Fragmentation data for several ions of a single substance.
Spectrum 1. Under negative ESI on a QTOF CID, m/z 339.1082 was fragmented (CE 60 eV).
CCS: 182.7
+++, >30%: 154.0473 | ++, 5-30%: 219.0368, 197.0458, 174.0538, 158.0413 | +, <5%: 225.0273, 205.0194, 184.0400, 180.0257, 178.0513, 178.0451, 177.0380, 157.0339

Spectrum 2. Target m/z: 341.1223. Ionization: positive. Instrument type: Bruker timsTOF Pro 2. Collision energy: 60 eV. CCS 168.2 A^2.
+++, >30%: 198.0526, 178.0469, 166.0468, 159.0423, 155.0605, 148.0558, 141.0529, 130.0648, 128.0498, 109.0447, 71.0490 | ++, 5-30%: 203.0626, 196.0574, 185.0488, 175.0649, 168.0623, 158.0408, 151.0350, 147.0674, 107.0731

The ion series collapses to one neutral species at 340.1155 from 339.1082 as [M-H]-; 340.1150 from 341.1223 as [M+H]+.
FORMULA	C15H15F3N4O2
FRAGMENTS	from the [M-H]- precursor, 197.0458 C10H5N4O-, 174.0538 C8H7F3N-, 154.0473 C8H6F2N-
SMILES	Cc1ccc(C(F)(F)F)cc1NC(=O)c1cn(C2CCOC2)nn1
